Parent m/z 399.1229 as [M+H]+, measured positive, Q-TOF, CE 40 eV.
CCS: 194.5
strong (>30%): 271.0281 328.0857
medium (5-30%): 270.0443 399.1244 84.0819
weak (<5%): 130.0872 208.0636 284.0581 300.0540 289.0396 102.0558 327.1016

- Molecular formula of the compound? C20H19ClN4O3
- Structure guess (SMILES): C1CNC(=O)C(C)N(C(=O)c2cc(-c3ccco3)n(-c3ccc(Cl)cc3)n2)C1
- Chemical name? 4-[1-(4-chlorophenyl)-5-(furan-2-yl)-1H-pyrazole-3-carbonyl]-3-methyl-1,4-diazepan-2-one
